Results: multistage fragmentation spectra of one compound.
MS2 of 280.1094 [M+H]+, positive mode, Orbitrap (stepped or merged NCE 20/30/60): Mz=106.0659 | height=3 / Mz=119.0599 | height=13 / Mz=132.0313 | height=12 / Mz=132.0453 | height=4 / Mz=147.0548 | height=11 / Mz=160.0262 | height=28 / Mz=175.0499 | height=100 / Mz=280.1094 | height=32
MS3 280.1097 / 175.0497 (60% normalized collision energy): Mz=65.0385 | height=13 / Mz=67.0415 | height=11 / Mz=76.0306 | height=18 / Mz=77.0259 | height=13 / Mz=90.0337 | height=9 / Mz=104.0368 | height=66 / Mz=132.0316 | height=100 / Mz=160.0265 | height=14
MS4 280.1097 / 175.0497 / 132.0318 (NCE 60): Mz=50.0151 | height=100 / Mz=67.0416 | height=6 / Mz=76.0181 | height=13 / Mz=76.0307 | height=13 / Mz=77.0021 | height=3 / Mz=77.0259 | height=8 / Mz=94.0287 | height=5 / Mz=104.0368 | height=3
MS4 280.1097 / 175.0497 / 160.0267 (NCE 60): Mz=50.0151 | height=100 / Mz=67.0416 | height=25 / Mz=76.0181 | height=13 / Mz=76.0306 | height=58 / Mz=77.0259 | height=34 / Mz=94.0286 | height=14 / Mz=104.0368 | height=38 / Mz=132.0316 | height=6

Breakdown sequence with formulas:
C13H15FN3O3+, minus C4H8FNO gives C9H7N2O2+, minus C2H3O gives C7H4N2O+
C13H15FN3O3+, minus C4H8FNO gives C9H7N2O2+, minus CH3 gives C8H4N2O2+
Q: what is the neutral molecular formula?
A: C13H14FN3O3
Q: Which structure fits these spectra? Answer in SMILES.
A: COc1cccc2c(C(=O)N3CC(F)(CO)C3)cnn12
